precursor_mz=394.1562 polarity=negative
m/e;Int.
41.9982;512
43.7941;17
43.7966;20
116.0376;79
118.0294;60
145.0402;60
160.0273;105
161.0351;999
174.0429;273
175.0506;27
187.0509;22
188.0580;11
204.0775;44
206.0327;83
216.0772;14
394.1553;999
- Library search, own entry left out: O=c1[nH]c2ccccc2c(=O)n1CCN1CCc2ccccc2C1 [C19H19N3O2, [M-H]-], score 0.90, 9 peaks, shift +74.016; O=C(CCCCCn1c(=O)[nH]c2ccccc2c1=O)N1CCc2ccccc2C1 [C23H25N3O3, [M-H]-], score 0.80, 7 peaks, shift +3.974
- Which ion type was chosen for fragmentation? [M-H]-
- Neutral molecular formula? C22H22FN3O3
- Exercise: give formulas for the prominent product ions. 204.0775 C10H10N3O2-, 174.0429 C9H6N2O2-, 161.0351 C8H5N2O2-, 160.0273 C8H4N2O2-, 145.0402 C8H5N2O-, 116.0376 C7H4N2-, 41.9982 CNO-
- Identify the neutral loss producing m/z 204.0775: C12H11FO
- Write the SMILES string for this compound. O=C(c1ccc(F)cc1)C1CCN(CCn2c(=O)[nH]c3ccccc3c2=O)CC1
- Name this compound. Ketanserin
- Which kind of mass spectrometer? Orbitrap ID-X, MSn scans merged into one pseudo-MS2
- Collision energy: merged NCE 20/40/60
